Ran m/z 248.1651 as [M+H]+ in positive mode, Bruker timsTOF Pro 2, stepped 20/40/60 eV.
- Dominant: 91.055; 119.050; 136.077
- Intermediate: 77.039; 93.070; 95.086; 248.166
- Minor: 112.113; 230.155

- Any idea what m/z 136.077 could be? C8H10NO+
- How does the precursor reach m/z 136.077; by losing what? C7H12O
- Which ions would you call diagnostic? 77.039 = phenyl
- State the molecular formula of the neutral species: C15H21NO2
- Substructure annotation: amide, alcohol, benzene ring
- Give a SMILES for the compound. Cc1ccc(C(=O)NC2CCC(CO)CC2)cc1
